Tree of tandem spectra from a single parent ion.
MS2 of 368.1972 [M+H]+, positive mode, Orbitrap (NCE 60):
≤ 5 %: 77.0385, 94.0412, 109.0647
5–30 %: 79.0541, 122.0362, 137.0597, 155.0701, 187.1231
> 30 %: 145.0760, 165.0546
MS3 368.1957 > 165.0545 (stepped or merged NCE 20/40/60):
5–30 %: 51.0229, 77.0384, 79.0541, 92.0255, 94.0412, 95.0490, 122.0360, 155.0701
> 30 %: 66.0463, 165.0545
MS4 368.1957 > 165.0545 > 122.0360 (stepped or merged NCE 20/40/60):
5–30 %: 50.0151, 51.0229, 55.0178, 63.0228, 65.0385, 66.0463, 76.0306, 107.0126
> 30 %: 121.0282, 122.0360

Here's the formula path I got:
C21H26N3O3+ -(C12H17N3)-> C9H9O3+ -(C2H3O)-> C7H6O2+
Q: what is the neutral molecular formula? C21H25N3O3. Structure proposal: CCCn1c(C(C)NC(=O)c2ccc(OC)c(OC)c2)nc2ccccc21.
